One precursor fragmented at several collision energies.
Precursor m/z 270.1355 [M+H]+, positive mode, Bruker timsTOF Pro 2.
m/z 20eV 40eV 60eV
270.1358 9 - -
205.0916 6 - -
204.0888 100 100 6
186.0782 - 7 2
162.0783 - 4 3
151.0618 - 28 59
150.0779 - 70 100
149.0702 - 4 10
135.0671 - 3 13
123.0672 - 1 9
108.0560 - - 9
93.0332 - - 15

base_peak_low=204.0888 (C9H10N5O+); base_peak_high=150.0779 (C6H8N5+)
- Which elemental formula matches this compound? C14H15N5O
- Structure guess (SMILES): Cc1ncc(-c2noc(C3CC4C=CC3C4)n2)c(N)n1
